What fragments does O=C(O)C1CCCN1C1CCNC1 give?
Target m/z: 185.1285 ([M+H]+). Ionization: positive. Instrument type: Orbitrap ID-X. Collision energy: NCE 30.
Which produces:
68.0493 8
70.0649 100
72.0806 10
96.0806 16
116.0705 9
139.1229 88
140.0705 23
156.1018 7
157.0971 20
185.1284 39
